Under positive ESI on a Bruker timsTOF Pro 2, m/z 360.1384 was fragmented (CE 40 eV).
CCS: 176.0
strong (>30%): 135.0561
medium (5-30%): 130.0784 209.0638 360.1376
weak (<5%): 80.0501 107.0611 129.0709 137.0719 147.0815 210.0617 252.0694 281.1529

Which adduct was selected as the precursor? [M+H]+
neutral_monoisotopic_mass: 359.1304
Which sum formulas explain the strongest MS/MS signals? 209.0638 C11H13O2S+; 135.0561 C7H7N2O+; 130.0784 C10H10+
Calculated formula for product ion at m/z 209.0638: C11H13O2S+
m/z 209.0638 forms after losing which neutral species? C7H9N3O
Which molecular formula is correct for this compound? C18H21N3O3S
Does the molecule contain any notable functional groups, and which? amide; aniline nitrogen; benzene ring; pyridine
Structure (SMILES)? CNc1ccc(C(=O)N2CCc3ccc(S(C)(=O)=O)cc3CC2)cn1
Annotated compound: 5-(7-methanesulfonyl-2,3,4,5-tetrahydro-1H-3-benzazepine-3-carbonyl)-N-methylpyridin-2-amine
